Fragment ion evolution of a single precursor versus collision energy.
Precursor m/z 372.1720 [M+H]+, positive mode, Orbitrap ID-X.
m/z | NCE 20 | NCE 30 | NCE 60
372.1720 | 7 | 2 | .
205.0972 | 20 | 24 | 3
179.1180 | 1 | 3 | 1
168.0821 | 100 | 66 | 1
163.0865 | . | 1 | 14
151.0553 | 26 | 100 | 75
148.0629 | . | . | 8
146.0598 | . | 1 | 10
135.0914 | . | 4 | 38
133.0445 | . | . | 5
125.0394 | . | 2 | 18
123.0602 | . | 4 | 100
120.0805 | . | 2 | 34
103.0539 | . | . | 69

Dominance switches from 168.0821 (C9H11FNO+) to 123.0602 (C8H8F+) across the collision energy range.
Note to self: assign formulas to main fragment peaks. 205.0972 C11H13N2O2+, 168.0821 C9H11FNO+, 163.0865 C9H11N2O+, 151.0553 C9H8FO+, 135.0914 C8H11N2+, 125.0394 C7H6FO+, 123.0602 C8H8F+, 120.0805 C8H10N+. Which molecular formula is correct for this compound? C20H22FN3O3. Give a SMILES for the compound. CC(=O)Nc1c(C)cc(NC(=O)NC2COc3ccc(F)cc3C2)cc1C.
